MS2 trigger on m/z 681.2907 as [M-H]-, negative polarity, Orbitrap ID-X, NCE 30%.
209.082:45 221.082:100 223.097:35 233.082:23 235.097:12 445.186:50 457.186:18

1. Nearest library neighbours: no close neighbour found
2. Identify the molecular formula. C37H46O12
3. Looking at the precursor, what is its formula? C37H45O12-
4. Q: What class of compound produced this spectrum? Diarylheptanoids / Linear diarylheptanoids
5. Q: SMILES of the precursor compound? CCCC(=O)c1c(O)c(Cc2c(O)c(Cc3c(O)c(C)c(OC)c(C(=O)CCC)c3O)c(O)c(C(=O)C(C)CC)c2O)c(O)c(C)c1OC
6. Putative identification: Agrimol B
